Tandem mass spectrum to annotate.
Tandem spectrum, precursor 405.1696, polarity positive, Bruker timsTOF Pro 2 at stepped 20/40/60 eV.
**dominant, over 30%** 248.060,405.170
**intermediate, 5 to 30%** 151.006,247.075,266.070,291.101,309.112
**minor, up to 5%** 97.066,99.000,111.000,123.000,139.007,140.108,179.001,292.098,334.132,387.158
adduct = [M+H]+
formula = C20H25ClN4O3
smiles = C1COC2(CCOCC2)CN1C(=O)c1nc(C(C)C)n(-c2ccccc2Cl)n1
